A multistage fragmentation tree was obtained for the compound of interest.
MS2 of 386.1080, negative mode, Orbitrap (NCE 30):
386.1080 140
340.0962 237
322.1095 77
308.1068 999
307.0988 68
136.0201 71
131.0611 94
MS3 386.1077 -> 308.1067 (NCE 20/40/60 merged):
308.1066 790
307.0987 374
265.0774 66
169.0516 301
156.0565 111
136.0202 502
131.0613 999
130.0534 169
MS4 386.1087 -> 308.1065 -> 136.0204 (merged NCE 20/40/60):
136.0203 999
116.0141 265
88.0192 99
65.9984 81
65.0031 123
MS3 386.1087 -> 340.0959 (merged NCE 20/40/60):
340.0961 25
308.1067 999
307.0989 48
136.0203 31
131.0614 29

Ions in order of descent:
C18H17FN5O2S- -(CH4NOS)-> C17H13FN4O-
ADDUCT	[M-H]-
FORMULA	C18H18FN5O2S
SMILES	COc1cc(F)ccc1-c1ncnc(Nc2cccc(CS(C)(=N)=O)c2)n1
NAME	Atuveciclib
